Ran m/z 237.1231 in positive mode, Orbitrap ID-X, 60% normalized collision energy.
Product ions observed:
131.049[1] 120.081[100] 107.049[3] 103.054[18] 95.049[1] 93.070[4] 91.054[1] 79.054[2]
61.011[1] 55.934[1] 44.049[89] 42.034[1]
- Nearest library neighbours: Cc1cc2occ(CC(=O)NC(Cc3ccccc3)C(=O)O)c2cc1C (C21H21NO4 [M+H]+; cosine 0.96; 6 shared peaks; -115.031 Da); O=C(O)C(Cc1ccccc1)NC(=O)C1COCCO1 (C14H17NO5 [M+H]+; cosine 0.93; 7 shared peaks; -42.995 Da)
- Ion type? [M+H]+
- Which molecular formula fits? C12H16N2O3
- Which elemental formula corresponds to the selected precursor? C12H17N2O3+
- Degrees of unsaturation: 6
- SMILES: CC(N)C(=O)NC(Cc1ccccc1)C(=O)O
- Annotated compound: Ala-phe
